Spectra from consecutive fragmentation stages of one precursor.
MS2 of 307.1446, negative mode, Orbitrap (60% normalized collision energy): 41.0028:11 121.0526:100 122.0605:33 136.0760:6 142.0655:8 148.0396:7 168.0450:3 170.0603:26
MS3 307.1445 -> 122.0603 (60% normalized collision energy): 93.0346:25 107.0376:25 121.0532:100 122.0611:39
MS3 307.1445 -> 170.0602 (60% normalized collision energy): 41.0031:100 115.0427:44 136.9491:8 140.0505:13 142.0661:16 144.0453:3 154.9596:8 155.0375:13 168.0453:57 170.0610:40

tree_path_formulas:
C19H19N2O2- -(C12H11NO)-> C7H8NO-
C19H19N2O2- -(C8H11NO)-> C11H8NO-
Question: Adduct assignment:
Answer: [M-H]-
Question: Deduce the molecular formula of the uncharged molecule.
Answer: C19H20N2O2
Question: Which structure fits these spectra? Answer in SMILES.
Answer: COc1ccc(C)cc1NC(=O)CCc1cccc2[nH]ccc12
Question: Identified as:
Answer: 3-(1H-INDOL-4-YL)-N-(2-METHOXY-5-METHYLPHENYL)PROPANAMIDE
